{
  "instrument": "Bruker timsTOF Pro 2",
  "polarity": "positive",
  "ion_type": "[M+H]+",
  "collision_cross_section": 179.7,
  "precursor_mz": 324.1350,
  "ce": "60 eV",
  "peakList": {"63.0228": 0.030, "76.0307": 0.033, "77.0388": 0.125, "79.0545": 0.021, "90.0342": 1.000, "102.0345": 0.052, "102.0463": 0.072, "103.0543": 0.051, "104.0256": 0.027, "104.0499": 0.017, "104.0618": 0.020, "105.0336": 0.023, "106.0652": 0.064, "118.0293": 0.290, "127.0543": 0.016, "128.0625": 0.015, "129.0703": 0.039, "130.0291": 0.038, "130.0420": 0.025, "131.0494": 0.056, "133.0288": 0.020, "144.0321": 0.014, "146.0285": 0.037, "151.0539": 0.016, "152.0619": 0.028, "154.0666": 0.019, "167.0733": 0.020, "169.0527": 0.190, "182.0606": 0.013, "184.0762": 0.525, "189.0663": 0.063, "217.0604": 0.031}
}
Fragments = 189.0663 C10H9N2O2+; 118.0293 C7H4NO+; 106.0652 C7H8N+; 90.0342 C6H4N+; 77.0388 C6H5+
Formula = C18H17N3O3
Smiles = COCc1nnc(-c2cccc(C(=O)N(C)c3ccccc3)c2)o1
